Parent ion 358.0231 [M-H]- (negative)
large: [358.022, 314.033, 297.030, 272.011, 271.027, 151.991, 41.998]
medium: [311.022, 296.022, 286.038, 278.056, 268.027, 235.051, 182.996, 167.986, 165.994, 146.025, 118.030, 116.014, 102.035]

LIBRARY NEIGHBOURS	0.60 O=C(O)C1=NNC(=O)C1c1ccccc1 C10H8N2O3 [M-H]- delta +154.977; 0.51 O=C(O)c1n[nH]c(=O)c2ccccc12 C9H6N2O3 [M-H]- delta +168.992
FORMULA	C16H10ClN3O5
DIAGNOSTIC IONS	41.998 = cyanate
CLASS	Organic acids and derivatives > Carboxylic acids and derivatives > Amino acids, peptides, and analogues
SMILES	O=C1NC(=O)C(c2ccccc2[N+](=O)[O-])=C1Nc1ccc(O)c(Cl)c1
NAME	3-[(3-chloro-4-hydroxyphenyl)amino]-4-(2-nitrophenyl)-2,5-dihydro-1H-pyrrole-2,5-dione
INSTRUMENT	Orbitrap ID-X
COLLISION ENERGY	merged NCE 15/20/60
